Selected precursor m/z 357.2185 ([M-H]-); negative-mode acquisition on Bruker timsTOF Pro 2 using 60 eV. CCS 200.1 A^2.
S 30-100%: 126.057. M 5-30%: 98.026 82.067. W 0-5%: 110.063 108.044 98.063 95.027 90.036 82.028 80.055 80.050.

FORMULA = C21H30N2O3
SMILES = Cc1ccc(CCC2CCN(C(=O)CN3CCCC3C(=O)O)CC2)cc1
NAME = 1-(2-{4-[2-(4-methylphenyl)ethyl]piperidin-1-yl}-2-oxoethyl)pyrrolidine-2-carboxylic acid
